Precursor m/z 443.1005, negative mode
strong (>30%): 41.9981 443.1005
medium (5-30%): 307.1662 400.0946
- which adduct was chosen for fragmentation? [M-H]-
- Top-ranked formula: C18H19F3N4O4S
- Structure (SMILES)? CN(C)S(=O)(=O)c1c[nH]c(C(=O)N2CCNC(=O)C2c2ccc(C(F)(F)F)cc2)c1
- Which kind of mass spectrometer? Orbitrap ID-X
- CE: 20% (normalized)
